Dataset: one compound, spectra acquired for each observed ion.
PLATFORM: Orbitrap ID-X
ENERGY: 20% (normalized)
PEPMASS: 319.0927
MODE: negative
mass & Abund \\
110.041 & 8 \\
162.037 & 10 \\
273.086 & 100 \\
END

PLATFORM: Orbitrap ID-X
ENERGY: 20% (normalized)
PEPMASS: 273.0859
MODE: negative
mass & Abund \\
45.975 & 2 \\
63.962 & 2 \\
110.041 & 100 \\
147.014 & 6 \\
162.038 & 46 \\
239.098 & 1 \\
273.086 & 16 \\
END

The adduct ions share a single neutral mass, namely 274.0945 from 319.0927 as [M+HCOO]-; 274.0932 from 273.0859 as [M-H]-.
FORMULA: C15H15FN2S
FRAGMENTS: from the [M+HCOO]- precursor, 273.086 C15H14FN2S-, 162.037 C9H8NS-, 110.041 C6H5FN-
SMILES: CC(NC(=S)Nc1ccc(F)cc1)c1ccccc1
